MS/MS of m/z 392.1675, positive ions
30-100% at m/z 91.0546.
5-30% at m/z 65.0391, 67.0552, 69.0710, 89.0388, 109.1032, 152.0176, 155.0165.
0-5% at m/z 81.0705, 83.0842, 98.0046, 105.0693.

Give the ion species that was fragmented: [M+NH4]+
Chemical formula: C16H26N2O4S2
The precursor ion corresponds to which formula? C16H30N3O4S2+
Which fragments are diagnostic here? 91.0546 = benzyl/tropylium
Canonical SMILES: C(C1(C)CCCCC1)S(=O)(=O)NCc1cccc(S(=O)(=O)NC)c1
Instrument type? Bruker timsTOF Pro 2
Which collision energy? 60 eV
CCS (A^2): 275.7
